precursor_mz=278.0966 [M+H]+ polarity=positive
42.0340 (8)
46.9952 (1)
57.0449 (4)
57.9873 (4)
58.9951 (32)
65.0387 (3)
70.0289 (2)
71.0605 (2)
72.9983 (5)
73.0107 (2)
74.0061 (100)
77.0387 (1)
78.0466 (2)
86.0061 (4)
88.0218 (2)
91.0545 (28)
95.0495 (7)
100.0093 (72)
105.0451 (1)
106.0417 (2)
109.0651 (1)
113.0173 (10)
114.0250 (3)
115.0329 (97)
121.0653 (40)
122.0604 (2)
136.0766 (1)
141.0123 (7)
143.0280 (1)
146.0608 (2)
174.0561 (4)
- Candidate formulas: C8H18F3N3S2 (-0.4 ppm), C8H18F2NO5P (+0.9 ppm), C13H15N3O2S (+3.0 ppm), C18H12FNO (-3.5 ppm); 16 CHNOPSFCl formulas within 5 ppm
- What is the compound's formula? C13H15N3O2S
- Notable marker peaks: 91.0545 = benzyl/tropylium
- Compute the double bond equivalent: 8
- Annotated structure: CNc1ncc(C(=O)NCc2cccc(OC)c2)s1
- Instrument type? Orbitrap ID-X
- Which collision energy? NCE 60
